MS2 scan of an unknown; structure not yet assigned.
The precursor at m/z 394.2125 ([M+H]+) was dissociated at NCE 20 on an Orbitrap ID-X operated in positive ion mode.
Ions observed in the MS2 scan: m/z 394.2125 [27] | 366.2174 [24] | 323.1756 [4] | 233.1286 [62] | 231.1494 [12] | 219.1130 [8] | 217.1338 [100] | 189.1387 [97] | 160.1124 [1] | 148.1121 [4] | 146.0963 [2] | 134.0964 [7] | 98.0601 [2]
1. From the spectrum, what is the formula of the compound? C23H27N3O3
2. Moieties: amide; lactam; tertiary amine; benzene ring
3. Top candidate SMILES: O=C1NCCCN(CCC(=O)N2CCOc3ccccc32)C1Cc1ccccc1
